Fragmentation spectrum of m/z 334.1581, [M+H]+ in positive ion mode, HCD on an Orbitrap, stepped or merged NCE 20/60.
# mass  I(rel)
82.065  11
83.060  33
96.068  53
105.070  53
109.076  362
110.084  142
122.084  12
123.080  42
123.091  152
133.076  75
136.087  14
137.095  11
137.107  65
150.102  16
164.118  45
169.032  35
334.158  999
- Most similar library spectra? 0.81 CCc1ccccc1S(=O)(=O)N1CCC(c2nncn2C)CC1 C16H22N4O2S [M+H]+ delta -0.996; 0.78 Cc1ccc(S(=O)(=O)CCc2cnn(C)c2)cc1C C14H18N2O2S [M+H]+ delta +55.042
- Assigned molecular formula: C17H23N3O2S
- Annotated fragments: 123.091 C7H11N2+, 110.084 C6H10N2+, 109.076 C6H9N2+
- Best-matching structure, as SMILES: Cc1ccc(S(=O)(=O)N2CCC(c3cncn3C)CC2)cc1C
